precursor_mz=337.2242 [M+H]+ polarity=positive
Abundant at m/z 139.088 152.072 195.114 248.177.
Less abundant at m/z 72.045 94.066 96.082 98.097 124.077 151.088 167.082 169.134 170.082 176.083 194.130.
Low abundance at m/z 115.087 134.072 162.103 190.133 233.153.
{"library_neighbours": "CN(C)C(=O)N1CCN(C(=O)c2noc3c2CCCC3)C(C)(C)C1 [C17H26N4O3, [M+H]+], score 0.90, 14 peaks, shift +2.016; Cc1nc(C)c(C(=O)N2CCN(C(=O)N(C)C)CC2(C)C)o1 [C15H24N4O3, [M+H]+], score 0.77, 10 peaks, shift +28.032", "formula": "C17H28N4O3", "groups": "amide; urea; piperazine", "smiles": "CN(C)C(=O)N1CCN(C(=O)c2cc(C(C)(C)C)on2)C(C)(C)C1", "instrument": "Bruker timsTOF Pro 2", "collision_energy": "40 eV", "ccs": "183.0"}
